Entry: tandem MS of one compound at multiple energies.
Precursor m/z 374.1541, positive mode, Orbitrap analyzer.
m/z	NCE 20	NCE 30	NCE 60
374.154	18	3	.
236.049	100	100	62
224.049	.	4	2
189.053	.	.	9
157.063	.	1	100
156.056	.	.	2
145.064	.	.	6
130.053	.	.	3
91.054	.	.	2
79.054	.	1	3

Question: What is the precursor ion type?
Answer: [M+H]+
Question: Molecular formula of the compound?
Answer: C19H23N3O3S
Question: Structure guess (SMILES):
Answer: C1CC2(CCO1)CN(c1ncnc3ccc(S(C)(=O)=O)cc13)C2C1CC1
Question: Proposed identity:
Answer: 4-{1-cyclopropyl-7-oxa-2-azaspiro[3.5]nonan-2-yl}-6-methanesulfonylquinazoline
